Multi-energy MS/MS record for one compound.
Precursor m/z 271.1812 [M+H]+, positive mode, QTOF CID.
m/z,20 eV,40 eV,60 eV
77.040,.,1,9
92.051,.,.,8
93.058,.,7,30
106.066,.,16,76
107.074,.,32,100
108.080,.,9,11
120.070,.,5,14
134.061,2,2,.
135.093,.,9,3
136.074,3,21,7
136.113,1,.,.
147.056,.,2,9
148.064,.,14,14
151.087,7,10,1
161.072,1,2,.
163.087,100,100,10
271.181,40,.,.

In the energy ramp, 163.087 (C9H11N2O+) starts as the base peak and 107.074 (C7H9N+) ends as it.
Exercise: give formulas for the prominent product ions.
163.087 C9H11N2O+; 148.064 C8H8N2O+; 120.070 C7H8N2+; 107.074 C7H9N+; 106.066 C7H8N+; 93.058 C6H7N+
MolecularFormula:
C17H22N2O
Give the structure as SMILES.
CCc1cncc(C(=O)N2CC3(CCC3)C2C2CC2)c1
